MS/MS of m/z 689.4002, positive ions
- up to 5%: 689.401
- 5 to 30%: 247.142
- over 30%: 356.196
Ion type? [2M+Na]+. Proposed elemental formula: C18H27N3O3. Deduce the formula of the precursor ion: C36H54N6NaO6+. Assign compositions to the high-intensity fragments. 247.142 C12H20N2NaO2+. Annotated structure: COC1CC(C(=O)N2CCC(Oc3cc(C)ccn3)CC2)N(C)C1. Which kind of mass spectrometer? Bruker timsTOF Pro 2. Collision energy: stepped 20/40/60 eV. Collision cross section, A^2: 284.0.
